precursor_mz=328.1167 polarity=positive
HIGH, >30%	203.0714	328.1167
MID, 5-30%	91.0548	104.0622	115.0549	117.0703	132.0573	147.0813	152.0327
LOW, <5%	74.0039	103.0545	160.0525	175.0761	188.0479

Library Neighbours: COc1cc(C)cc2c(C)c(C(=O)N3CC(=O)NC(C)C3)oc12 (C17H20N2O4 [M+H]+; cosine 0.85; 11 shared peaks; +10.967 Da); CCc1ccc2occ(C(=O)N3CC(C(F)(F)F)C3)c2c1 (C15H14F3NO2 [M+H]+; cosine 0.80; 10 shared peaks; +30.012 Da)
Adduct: [M+H]+
Formula: C16H16F3NO3
Precursor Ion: C16H17F3NO3+
Smiles: COc1cc(C)cc2c(C)c(C(=O)N3CC(C(F)(F)F)C3)oc12
Instrument: Bruker timsTOF Pro 2
Collision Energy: stepped 20/40/60 eV
Ccs: 172.7
